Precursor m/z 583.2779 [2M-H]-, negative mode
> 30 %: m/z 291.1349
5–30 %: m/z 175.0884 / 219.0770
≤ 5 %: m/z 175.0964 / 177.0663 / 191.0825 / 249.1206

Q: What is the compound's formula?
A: C15H20N2O4
Q: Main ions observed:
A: 291.1349 C15H19N2O4-, 219.0770 C11H11N2O3-, 175.0884 C10H11N2O-
Q: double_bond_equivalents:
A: 7
Q: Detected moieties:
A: amide, pyridine, piperidine
Q: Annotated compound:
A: 6-[3-(cyclopropylmethoxy)piperidine-1-carbonyl]pyridine-2,4-diol
Q: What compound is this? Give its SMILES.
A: C(OC1CCCN(C(=O)c2cc(O)cc(O)n2)C1)C1CC1
Q: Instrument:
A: Bruker timsTOF Pro 2
Q: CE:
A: 60 eV
Q: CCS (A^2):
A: 232.2
